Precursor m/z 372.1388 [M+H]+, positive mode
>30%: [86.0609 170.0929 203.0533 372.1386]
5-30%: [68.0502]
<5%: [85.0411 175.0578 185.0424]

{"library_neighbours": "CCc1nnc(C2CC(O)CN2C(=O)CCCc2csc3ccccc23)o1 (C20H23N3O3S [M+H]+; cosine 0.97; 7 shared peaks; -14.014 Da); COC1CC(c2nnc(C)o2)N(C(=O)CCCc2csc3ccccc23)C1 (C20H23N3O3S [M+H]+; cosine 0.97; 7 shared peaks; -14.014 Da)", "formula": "C19H21N3O3S", "fragments": "203.0533 C12H11OS+; 170.0929 C7H12N3O2+; 86.0609 C4H8NO+; 85.0411 C3H5N2O+; 68.0502 C4H6N+", "smiles": "Cc1nnc(C2CC(O)CN2C(=O)CCCc2csc3ccccc23)o1", "instrument": "Bruker timsTOF Pro 2", "collision_energy": "20 eV"}
